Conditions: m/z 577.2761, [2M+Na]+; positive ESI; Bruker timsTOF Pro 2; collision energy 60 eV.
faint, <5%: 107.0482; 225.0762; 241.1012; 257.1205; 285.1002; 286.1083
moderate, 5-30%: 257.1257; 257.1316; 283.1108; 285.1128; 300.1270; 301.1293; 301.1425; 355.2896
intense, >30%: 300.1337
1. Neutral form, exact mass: 277.1426
2. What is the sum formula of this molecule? C14H19N3O3
3. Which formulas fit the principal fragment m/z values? 257.1257 C13H18N2NaO2+
4. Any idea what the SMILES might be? COc1ccc2c(c1NC(=O)CCNC(N)=O)CCC2
